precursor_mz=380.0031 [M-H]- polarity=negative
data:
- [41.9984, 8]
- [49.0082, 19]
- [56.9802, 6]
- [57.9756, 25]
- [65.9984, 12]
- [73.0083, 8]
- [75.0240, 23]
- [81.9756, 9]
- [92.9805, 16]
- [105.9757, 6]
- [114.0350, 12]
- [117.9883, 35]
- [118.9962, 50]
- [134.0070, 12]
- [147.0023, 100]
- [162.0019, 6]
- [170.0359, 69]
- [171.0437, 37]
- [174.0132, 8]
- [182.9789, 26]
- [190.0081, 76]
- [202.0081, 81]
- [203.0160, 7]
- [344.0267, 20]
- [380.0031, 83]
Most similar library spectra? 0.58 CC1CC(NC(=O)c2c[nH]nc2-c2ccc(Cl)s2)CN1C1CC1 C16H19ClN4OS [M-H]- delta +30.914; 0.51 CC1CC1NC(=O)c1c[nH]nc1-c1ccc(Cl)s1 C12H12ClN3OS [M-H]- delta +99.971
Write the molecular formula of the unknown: C16H13Cl2N3O2S
Q: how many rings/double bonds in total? 11
Putative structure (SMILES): O=C(NCC(O)c1cccc(Cl)c1)c1cn[nH]c1-c1ccc(Cl)s1
MS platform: Orbitrap ID-X, MSn scans merged into one pseudo-MS2
CE: NCE 20/40/45/60 merged
